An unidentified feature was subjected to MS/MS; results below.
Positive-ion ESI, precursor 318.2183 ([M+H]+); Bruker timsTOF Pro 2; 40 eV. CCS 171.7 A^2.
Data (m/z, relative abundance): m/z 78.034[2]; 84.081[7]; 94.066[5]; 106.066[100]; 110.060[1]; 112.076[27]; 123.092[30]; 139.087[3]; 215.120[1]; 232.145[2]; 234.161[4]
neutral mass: 317.2103
fragments: 123.092 C7H11N2+, 112.076 C6H10NO+, 106.066 C7H8N+, 94.066 C6H8N+, 84.081 C5H10N+
diagnostic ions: 84.081 = tetrahydropyridinium (piperidine type)
formula: C18H27N3O2
rdbe: 7
groups: amide, pyridine, piperidine
smiles: CC(C)(C)C(=O)N1CCC(C(=O)NCCc2ccccn2)CC1
